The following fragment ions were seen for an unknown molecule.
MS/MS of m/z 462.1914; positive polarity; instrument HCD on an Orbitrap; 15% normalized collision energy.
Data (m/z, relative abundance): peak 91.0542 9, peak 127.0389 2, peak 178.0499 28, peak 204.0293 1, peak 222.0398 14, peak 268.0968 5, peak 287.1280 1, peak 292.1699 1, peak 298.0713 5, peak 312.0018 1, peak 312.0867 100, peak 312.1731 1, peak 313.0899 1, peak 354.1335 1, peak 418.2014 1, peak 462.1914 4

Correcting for [M+H]+, the parent compound comes out at 462.1914 - 1.0073 = 461.1841 Da.
The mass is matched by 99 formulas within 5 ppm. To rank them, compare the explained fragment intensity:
C18H29F2N7OS2 -0.4 ppm, 99%
C27H27NO6 +0.6 ppm, 99%
C24H28FNO7 -1.9 ppm, 99%
Candidate C27H27NO6 preferred (+0.6 ppm, RDBE 15); candidates such as C24H28FNO7 achieve the same coverage only with more heteroatom kinds.
Annotated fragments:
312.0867 C17H14NO5+, loss of C10H14O
298.0713 C16H12NO5+, loss of C11H16O
268.0968 C16H14NO3+, loss of C11H14O3
222.0398 C10H8NO5+, loss of C17H20O
178.0499 C9H8NO3+, loss of C18H20O3
91.0542 C7H7+, loss of C20H21NO6; benzyl/tropylium
For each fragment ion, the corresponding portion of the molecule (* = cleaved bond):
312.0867 *C1C(C(=O)OCc2ccccc2)=C(N)Oc2cc(C)oc(=O)c21
222.0398 *OC(=O)C1=C(N)Oc2cc(C)oc(=O)c2C1*
178.0499 *C1=C(N)Oc2cc(C)oc(=O)c2C1*
91.0542 *Cc1ccccc1
The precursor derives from benzyl 2-amino-4-(2-butoxyphenyl)-7-methyl-5-oxo-4H,5H-pyrano[4,3-b]pyran-3-carboxylate (C27H27NO6), SMILES CCCCOc1ccccc1C1C(C(=O)OCc2ccccc2)=C(N)Oc2cc(C)oc(=O)c21.
